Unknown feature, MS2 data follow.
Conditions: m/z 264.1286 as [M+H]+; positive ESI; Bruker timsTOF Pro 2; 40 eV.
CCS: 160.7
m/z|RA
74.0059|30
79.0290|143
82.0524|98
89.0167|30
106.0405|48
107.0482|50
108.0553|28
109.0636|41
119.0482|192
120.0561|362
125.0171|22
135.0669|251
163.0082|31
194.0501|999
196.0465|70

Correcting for [M+H]+, the parent compound comes out at 264.1286 - 1.0073 = 263.1213 Da.
Searched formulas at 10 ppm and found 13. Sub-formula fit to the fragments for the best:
C13H23Cl2N +2.2 ppm, 43%
C12H17N5S +3.3 ppm, 97%
C11H19ClFN3O +4.8 ppm, 50%
C10H19FN3O2P +5.4 ppm, 58%
C9H15F2N5O2 +7.4 ppm, 57%
Fragment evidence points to C12H17N5S; deviation +3.3 ppm, 7 rings plus double bonds.
Can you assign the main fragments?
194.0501 C7H8N5S+, loss of C5H10
163.0082 C6H3N4S+, loss of C6H15N
79.0290 C4H3N2+, loss of C8H15N3S
Suggested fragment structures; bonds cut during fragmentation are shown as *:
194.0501 *Sc1nnc(-c2cnccn2)n1C
79.0290 *c1cnccn1
The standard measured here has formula C12H17N5S and structure CCC(CC)Sc1nnc(-c2cnccn2)n1C.
